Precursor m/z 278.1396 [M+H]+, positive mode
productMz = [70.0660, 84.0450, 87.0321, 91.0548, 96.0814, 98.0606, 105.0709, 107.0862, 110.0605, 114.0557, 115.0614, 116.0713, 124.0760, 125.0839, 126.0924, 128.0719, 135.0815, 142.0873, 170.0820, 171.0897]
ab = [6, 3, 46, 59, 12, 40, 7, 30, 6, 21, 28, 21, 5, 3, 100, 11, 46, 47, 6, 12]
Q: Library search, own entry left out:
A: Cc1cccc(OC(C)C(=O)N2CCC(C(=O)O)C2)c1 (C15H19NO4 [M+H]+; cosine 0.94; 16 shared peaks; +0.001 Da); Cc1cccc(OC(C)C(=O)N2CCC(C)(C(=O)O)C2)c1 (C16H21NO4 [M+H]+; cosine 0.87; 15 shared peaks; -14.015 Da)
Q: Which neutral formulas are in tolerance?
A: C12H20FNO5 (-0.8 ppm), C8H16F5N5 (-0.9 ppm), C15H19NO4 (+3.3 ppm), C8H16FN7O3 (+8.9 ppm), C6H18F3N7S (+9.6 ppm); 17 CHNOPSFCl formulas within 10 ppm
Q: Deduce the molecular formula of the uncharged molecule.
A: C15H19NO4
Q: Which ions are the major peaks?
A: 142.0873 C7H12NO2+; 126.0924 C7H12NO+; 91.0548 C7H7+
Q: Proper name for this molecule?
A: 1-[2-(4-methylphenoxy)propanoyl]pyrrolidine-3-carboxylic acid
Q: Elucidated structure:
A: Cc1ccc(OC(C)C(=O)N2CCC(C(=O)O)C2)cc1
Q: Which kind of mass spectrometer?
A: Bruker timsTOF Pro 2
Q: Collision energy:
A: 40 eV
Q: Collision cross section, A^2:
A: 165.4
